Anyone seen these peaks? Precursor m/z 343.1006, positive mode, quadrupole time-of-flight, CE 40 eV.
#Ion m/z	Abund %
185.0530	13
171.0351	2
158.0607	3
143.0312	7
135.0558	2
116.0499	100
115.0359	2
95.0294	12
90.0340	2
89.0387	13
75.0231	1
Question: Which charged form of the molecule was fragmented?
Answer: [M+H]+
Question: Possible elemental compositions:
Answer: C11H18Cl2F2N6 (-1.4 ppm), C17H12F2N4O2 (+1.4 ppm), C9H16F6N4OS (-4.6 ppm), C13H21Cl2FN2O3 (+5.8 ppm), C11H16F6O5 (+9.2 ppm); 97 CHNOPSFCl formulas within 10 ppm
Question: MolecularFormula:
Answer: C17H12F2N4O2
Question: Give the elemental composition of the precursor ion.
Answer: C17H13F2N4O2+
Question: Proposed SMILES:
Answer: N#Cc1cccc(CNc2nnc(-c3cccc(OC(F)F)c3)o2)c1
